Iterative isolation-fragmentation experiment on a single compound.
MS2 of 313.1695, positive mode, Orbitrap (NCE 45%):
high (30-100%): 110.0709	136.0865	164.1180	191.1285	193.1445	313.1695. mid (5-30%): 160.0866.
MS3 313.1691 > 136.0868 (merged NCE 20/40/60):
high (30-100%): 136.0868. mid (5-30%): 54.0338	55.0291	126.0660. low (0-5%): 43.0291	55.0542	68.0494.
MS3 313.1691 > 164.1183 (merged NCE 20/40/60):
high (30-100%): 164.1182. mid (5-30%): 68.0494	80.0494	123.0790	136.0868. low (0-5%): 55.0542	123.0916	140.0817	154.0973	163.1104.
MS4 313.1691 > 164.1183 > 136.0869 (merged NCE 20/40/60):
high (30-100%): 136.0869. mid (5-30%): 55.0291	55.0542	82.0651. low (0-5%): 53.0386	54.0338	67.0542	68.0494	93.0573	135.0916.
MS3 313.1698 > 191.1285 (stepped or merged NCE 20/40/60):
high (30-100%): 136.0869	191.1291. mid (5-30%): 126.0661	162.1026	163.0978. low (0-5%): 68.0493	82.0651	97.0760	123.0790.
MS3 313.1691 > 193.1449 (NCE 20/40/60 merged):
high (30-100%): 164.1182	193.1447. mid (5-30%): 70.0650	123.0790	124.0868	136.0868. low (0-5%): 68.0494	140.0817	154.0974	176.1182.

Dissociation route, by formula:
C14H25N4O2S+ -(C7H15NO2S)-> C7H10N3+
C14H25N4O2S+ -(C5H11NO2S)-> C9H14N3+ -(C2H4)-> C7H10N3+
C14H25N4O2S+ -(C4H10O2S)-> C10H15N4+
C14H25N4O2S+ -(C4H8O2S)-> C10H17N4+
- Precursor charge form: [M+H]+
- Deduce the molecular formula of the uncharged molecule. C14H24N4O2S
- Structure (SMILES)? CC(C)CS(=O)(=O)N1CCCC(c2nnc3n2CCC3)C1
- Can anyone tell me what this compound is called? 1-(2-methylpropanesulfonyl)-3-{5H,6H,7H-pyrrolo[2,1-c][1,2,4]triazol-3-yl}piperidine
